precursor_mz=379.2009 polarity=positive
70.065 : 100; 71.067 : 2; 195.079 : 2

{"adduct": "[M+H]+", "neutral_mass": "378.1943", "formula": "C23H26N2O3", "fragments": "70.065 C4H8N+", "smiles": "c1ccc(NC(=O)C2CCCN2C(=O)CCC)cc1-c1ccc2c(c1)CCO2", "instrument": "Bruker timsTOF Pro 2", "collision_energy": "60 eV", "ccs": "211.7"}
